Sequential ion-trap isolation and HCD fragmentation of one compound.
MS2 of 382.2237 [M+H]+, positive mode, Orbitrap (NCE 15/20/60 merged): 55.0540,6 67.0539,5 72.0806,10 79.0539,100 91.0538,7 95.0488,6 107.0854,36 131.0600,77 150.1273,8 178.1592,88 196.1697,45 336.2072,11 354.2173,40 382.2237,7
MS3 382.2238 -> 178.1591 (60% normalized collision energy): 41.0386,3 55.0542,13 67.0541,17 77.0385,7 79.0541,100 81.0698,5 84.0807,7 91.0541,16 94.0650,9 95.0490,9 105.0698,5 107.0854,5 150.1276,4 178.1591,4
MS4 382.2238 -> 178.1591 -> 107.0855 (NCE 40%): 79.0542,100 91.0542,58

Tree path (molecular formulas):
C21H28N5O2+ -(C9H8N4O2)-> C12H20N+ -(C4H9N)-> C8H11+
formula: C21H27N5O2
smiles: CC1(C)CN(C(=O)Cc2ccc(-n3cnnn3)cc2)CC2(CC3CCC2C3)O1
